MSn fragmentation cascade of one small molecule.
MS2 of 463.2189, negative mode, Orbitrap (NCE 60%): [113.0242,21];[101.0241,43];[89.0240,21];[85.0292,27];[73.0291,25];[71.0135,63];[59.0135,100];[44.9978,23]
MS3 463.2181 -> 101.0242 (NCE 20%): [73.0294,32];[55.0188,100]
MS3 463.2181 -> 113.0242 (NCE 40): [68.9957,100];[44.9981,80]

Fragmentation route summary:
C21H35O11- -(C17H30O8)-> C4H5O3-
C21H35O11- -(C16H30O8)-> C5H5O3-
Adduct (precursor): [M-H]-. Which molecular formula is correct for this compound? C21H36O11. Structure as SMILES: CC12CCC(C(OC3OC(COC4OCC(O)(CO)C4O)C(O)C(O)C3O)C1)C(C)(C)O2.
